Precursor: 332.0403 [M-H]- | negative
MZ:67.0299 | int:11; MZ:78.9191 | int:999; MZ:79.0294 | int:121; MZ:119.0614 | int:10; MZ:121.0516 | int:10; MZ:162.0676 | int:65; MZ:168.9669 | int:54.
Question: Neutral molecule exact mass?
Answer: 333.0477
Question: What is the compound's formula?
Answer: C15H16BrN3O
Question: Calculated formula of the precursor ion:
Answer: C15H15BrN3O-
Question: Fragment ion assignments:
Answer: 168.9669 C7H6Br-; 162.0676 C8H8N3O-; 79.0294 C4H3N2-; 78.9191 Br-
Question: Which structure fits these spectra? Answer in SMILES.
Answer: c1nnccc1C(=O)NC(C)(C)Cc1ccc(Br)cc1
Question: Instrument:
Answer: Bruker timsTOF Pro 2
Question: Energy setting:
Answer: 40 eV
Question: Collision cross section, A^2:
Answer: 170.5
